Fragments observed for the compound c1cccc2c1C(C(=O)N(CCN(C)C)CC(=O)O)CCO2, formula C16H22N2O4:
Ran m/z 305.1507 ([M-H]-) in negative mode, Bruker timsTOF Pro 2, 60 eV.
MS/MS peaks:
big peaks (above 30% of base peak): 133.066 [C9H9O-] / 145.098 [C6H13N2O2-] / 131.050 [C9H7O-] / 130.043 [C9H6O-] / 159.044
mid-size peaks (5-30%): 119.050 [C8H7O-] / 106.043 [C7H6O-] / 159.082 / 118.031
Ion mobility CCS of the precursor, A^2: 188.2
